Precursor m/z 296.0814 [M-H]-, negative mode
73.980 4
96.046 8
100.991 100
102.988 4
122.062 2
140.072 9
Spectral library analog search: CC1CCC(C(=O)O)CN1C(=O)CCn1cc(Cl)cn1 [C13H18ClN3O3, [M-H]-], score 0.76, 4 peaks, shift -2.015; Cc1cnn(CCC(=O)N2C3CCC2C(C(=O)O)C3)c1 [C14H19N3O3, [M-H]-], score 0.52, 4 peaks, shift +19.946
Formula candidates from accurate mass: C10H19NO7S (+1.5 ppm), C13H16ClN3O3 (+2.2 ppm), C11H15N5O3S (-3.0 ppm), C8H14ClF2N7O (-10.0 ppm); 37 CHNOPSFCl formulas within 10 ppm
What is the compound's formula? C13H16ClN3O3
SMILES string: O=C(O)C1CC2CCC1N2C(=O)CCn1cc(Cl)cn1
Instrument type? Bruker timsTOF Pro 2
Collision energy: 60 eV
CCS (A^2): 166.4
